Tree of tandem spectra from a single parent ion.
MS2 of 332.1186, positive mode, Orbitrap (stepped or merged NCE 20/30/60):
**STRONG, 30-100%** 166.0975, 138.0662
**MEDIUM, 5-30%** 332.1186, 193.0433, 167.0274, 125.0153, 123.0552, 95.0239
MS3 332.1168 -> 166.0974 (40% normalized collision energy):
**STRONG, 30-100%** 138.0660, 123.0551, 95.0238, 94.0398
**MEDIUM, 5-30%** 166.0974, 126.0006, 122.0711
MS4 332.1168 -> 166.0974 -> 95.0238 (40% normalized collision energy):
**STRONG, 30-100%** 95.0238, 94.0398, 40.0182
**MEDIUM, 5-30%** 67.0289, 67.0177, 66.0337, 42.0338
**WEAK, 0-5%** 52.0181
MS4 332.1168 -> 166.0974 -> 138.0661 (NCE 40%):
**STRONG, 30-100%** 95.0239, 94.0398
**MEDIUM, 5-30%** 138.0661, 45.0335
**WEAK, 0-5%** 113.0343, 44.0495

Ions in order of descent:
C15H18N5O2S+ -(C7H6N2OS)-> C8H12N3O+ -(C4H9N)-> C4H3N2O+
C15H18N5O2S+ -(C7H6N2OS)-> C8H12N3O+ -(C2H4)-> C6H8N3O+
Which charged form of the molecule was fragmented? [M+H]+. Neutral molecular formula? C15H17N5O2S. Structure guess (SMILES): CCn1nccc1C(=O)NCCn1c(C)nc2sccc2c1=O.
